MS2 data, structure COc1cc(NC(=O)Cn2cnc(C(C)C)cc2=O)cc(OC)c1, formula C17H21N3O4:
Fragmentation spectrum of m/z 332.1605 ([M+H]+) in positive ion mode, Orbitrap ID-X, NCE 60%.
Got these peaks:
45.044	5
55.018	48
67.054	17
69.070	8
79.054	11	C6H7+
84.080	6
95.049	11	C6H7O+
96.080	4	C6H10N+
112.075	25	C6H10NO+
123.091	6	C7H11N2+
134.060	38	C8H8NO+
136.075	21	C8H10NO+
139.086	100	C7H11N2O+
151.063	6	C8H9NO2+
151.086	7	C8H11N2O+
154.086	8	C8H12NO2+
162.055	6	C9H8NO2+
166.086	69	C9H12NO2+
169.097	8
194.081	6	C10H12NO3+
